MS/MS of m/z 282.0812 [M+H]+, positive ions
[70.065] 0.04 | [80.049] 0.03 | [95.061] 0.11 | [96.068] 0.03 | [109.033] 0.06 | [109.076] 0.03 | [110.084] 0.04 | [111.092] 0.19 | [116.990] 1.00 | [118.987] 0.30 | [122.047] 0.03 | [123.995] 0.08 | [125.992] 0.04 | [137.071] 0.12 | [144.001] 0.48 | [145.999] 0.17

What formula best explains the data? C13H13ClFN3O. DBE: 8. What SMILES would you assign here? Cc1nn(C)c(C)c1C(=O)Nc1ccc(Cl)cc1F. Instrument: Bruker timsTOF Pro 2. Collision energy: 60 eV. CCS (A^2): 166.4.
